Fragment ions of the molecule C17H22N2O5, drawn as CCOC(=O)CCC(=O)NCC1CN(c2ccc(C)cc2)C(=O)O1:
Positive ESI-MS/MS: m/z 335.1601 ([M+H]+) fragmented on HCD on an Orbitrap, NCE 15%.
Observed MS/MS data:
>30% | 289.1186
5-30% | 146.0965 / 129.0546 / 101.0233
<5% | 245.1286 / 207.1131
